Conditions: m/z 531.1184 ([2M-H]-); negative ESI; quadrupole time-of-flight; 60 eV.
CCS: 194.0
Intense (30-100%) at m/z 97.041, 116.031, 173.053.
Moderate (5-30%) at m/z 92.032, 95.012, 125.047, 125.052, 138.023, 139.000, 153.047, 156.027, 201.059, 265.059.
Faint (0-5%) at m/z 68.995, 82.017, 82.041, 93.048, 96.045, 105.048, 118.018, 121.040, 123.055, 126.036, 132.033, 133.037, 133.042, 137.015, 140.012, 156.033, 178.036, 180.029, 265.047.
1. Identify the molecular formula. C8H9F3N4O3
2. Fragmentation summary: 125.047 C4H5N4O-, 95.012 C3H2F3-, 92.032 C3H4F2N-, 82.041 C3H4N3-
3. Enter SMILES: Cn1cc(C(=O)NC(CC(=O)O)C(F)(F)F)nn1
